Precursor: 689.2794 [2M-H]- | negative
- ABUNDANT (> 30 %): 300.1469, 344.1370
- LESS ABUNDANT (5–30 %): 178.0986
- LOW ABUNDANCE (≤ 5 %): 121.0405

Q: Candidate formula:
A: C16H19N5O4
Q: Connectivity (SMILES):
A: C1CCC(c2n[nH]c(COC)n2)N(C(=O)c2ccc(C(=O)O)cn2)C1
Q: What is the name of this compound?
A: 6-{2-[5-(methoxymethyl)-1H-1,2,4-triazol-3-yl]piperidine-1-carbonyl}pyridine-3-carboxylic acid
Q: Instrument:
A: Bruker timsTOF Pro 2
Q: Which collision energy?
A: stepped 20/40/60 eV
Q: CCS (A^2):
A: 271.8
